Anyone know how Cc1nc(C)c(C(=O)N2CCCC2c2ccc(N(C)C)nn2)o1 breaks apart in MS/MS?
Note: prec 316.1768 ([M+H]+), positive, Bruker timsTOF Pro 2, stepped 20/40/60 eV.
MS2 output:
Mass,height,label
176.119,100,C10H14N3+
316.177,75,C16H22N5O2+
161.095,21,
133.076,16,C8H9N2+
219.125,12,C11H15N4O+
132.068,12,C8H8N2+
118.053,9,C7H6N2+
131.061,8,C8H7N2+
